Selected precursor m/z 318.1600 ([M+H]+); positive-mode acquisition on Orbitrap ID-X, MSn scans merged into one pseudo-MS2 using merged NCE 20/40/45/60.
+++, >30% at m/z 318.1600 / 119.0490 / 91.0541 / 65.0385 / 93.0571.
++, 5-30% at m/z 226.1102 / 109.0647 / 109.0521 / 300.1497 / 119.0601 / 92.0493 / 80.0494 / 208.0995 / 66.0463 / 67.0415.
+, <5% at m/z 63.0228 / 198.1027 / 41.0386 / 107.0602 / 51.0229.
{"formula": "C20H19N3O", "fragments": "119.0490 C8H7O+; 93.0571 C6H7N+; 91.0541 C7H7+", "name": "3-Methyl-N-(4-((pyridin-3-ylmethyl)amino)phenyl)benzamide", "smiles": "c1cncc(CNc2ccc(NC(=O)c3cccc(C)c3)cc2)c1"}
